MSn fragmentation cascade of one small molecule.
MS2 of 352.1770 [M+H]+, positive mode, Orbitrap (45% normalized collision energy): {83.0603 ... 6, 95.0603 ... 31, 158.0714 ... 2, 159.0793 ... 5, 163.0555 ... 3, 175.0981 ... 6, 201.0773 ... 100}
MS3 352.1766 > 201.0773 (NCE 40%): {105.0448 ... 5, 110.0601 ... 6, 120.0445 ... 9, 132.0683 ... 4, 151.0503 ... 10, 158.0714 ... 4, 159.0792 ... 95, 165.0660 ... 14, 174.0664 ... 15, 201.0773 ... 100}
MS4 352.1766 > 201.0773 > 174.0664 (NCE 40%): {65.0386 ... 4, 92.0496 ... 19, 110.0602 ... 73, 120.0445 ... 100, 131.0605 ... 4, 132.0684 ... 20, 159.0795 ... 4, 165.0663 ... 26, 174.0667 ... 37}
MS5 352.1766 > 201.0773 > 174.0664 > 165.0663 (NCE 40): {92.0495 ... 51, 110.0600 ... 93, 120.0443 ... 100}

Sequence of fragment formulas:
C19H22N5O2+ -(C9H13NO)-> C10H9N4O+ -(CHN)-> C9H8N3O+
1. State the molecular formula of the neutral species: C19H21N5O2
2. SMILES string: COc1cccc(CCNC(=O)NCc2ccc(-n3ccnc3)nc2)c1
